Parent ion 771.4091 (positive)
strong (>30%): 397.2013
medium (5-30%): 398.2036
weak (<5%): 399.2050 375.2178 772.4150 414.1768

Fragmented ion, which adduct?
[2M+Na]+
Formula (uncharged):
C23H26N4O
Which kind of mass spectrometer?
Bruker timsTOF Pro 2
Which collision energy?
20 eV
CCS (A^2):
276.1
